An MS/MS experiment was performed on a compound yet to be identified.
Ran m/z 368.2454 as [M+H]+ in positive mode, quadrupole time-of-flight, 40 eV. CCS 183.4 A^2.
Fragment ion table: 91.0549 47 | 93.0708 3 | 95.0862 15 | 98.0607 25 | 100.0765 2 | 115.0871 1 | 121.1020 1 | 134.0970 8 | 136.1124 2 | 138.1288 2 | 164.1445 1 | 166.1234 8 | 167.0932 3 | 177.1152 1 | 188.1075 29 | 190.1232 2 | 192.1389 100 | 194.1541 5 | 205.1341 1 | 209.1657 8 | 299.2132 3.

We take [M+H]+, so the intact neutral weighs 368.2454 - 1.0073 = 367.2381 Da.
Entry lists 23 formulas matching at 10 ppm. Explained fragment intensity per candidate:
C18H30FN5O2 -0.6 ppm, 100%
C19H34N3O2P -2.0 ppm, 99%
C21H29N5O +2.5 ppm, 100%
C18H33N5OS -6.7 ppm, 100%
C21H34FNOS +9.8 ppm, 94%
Fragment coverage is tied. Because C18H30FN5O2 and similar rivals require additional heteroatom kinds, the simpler C21H29N5O is chosen (+2.5 ppm; RDBE 10).
Candidate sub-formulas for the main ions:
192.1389 C12H18NO+, loss of C9H12N4
188.1075 C12H14NO+, loss of C9H16N4
98.0607 C5H8NO+, loss of C16H22N4
95.0862 C7H11+, loss of C14H19N5O
91.0549 C7H7+, loss of C14H23N5O; benzyl/tropylium
Possible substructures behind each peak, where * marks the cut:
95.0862 *CC1(*)CCCCC1
91.0549 *Cc1ccccc1
The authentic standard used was 1-{1-benzyl-1,4-diazaspiro[5.5]undecan-4-yl}-3-(1H-1,2,3-triazol-1-yl)propan-1-one, C21H29N5O, SMILES O=C(CCn1ccnn1)N1CCN(Cc2ccccc2)C2(CCCCC2)C1.
